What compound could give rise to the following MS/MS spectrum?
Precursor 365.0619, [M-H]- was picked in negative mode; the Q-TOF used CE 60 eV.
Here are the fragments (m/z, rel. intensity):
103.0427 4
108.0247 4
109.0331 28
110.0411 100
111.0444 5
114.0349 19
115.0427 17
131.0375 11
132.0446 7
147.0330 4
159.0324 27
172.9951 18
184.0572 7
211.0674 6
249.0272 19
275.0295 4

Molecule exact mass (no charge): 366.0686. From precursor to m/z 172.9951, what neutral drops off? C10H10NO3. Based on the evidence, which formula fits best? C16H15FN2O5S. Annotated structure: COC(=O)CNC(=O)c1cccc(S(=O)(=O)Nc2ccc(F)cc2)c1.
